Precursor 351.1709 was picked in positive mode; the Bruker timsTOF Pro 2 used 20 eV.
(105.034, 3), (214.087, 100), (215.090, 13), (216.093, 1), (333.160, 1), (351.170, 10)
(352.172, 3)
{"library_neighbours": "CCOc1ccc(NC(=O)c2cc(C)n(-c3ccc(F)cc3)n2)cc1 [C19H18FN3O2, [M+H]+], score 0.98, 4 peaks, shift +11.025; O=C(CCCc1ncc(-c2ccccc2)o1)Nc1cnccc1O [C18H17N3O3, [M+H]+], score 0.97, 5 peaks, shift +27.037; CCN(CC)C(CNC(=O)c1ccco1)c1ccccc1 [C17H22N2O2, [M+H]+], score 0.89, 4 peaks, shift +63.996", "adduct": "[M+H]+", "candidate_formulas": "C14H22N8OS (-0.3 ppm), C21H22N2O3 (+1.7 ppm), C10H25ClF2N6O3 (-2.4 ppm), C15H24F2N2O5 (-4.9 ppm); 58 CHNOPSFCl formulas within 10 ppm", "formula": "C21H22N2O3", "smiles": "COCc1ccc(NC(=O)CCCc2ncc(-c3ccccc3)o2)cc1"}
